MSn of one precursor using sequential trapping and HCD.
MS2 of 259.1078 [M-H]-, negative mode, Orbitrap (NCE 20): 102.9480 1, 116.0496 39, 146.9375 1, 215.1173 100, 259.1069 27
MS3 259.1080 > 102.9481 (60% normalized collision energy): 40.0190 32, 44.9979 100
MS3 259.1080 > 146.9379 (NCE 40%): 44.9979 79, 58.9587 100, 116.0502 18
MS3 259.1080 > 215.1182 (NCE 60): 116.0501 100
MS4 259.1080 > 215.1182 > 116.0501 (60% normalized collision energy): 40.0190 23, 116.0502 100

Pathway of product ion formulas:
C14H15N2O3- -(CO2)-> C13H15N2O- -(C5H9NO)-> C8H6N-
{"formula": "C14H16N2O3", "class": "Organic acids and derivatives > Carboxylic acids and derivatives > Amino acids, peptides, and analogues", "smiles": "CCCC(NC(=O)c1cc2ccccc2[nH]1)C(=O)O"}
